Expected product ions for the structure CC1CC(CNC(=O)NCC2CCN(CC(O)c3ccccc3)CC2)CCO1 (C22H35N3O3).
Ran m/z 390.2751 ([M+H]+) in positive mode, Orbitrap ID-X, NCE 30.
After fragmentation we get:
{243.151, 100}
{261.161, 97}
{372.267, 14}
